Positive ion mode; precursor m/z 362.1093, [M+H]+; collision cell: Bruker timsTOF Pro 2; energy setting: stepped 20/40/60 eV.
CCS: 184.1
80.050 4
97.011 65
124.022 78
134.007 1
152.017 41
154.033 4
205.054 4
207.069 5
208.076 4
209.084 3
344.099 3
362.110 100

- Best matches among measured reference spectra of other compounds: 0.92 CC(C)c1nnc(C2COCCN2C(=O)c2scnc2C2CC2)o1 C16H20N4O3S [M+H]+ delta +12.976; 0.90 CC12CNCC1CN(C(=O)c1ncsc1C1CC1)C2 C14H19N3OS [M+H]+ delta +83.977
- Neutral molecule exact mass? 361.1016
- Formula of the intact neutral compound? C18H20ClN3OS
- Which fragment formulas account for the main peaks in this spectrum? 207.069 C11H12ClN2+; 205.054 C11H10ClN2+; 154.033 C7H8NOS+; 152.017 C7H6NOS+; 124.022 C6H6NS+
- Give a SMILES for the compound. O=C(Nc1cc(Cl)ccc1N1CCCCC1)c1scnc1C1CC1
